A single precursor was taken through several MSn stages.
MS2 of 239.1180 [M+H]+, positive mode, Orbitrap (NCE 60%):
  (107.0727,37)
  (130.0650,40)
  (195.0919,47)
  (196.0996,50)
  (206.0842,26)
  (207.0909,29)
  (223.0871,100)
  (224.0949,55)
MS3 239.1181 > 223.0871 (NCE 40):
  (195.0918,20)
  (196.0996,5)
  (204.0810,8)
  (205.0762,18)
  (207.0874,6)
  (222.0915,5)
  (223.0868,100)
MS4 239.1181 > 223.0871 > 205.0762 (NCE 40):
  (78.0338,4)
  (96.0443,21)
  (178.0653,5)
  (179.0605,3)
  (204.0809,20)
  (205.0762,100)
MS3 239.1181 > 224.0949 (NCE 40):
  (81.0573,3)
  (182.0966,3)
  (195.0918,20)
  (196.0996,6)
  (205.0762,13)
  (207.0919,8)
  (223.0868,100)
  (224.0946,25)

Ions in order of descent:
C15H15N2O+ -(CH4)-> C14H11N2O+ -(H2O)-> C14H9N2+
C15H15N2O+ -(CH3)-> C14H12N2O+
Formula	C15H14N2O
Smiles	Cc1cc(C)c(C=C2C(=O)Nc3ccccc32)[nH]1
Name	Semaxanib
